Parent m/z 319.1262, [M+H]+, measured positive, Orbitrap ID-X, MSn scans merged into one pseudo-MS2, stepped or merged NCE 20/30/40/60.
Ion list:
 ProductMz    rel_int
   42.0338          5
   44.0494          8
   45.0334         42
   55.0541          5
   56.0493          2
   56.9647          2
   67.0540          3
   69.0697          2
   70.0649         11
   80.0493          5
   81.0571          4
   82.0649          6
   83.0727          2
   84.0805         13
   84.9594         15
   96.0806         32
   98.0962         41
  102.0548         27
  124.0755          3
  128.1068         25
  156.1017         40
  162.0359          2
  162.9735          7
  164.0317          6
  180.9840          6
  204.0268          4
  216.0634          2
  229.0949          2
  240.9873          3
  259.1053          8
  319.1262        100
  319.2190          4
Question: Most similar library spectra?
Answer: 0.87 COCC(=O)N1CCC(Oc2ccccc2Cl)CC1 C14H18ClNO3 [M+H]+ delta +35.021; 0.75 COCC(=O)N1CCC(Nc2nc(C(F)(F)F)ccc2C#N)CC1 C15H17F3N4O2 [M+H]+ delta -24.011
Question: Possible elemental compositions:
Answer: C14H17F3N2O3 (-0.6 ppm), C10H16F2N8S (+0.8 ppm), C17H16F2N2O2 (+3.0 ppm), C9H21ClF2N6S (-5.0 ppm); 29 CHNOPSFCl formulas within 5 ppm
Question: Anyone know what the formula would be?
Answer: C14H17F3N2O3
Question: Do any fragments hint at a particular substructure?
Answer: 70.0649 = pyrrolinium (proline/pyrrolidine immonium)
Question: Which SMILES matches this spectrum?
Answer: COCC(=O)N1CCC(COc2cccc(C(F)(F)F)n2)C1
